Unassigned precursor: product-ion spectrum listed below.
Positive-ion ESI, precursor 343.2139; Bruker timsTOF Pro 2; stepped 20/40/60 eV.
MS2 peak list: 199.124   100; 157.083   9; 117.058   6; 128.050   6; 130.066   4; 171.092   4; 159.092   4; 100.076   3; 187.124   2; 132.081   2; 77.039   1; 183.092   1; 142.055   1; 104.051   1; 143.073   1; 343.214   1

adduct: [M+H]+
neutral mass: 342.2056
precursor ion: C19H27N4O2+
fragments: 199.124 C13H15N2+; 171.092 C11H11N2+; 159.092 C10H11N2+; 128.050 C9H6N+
formula: C19H26N4O2
rdbe: 9
groups: amide, methoxy, secondary amine, benzene ring, pyrrolidine, pyrazole
smiles: COC1CNC(C(=O)NCc2cn(-c3ccccc3)nc2C(C)C)C1
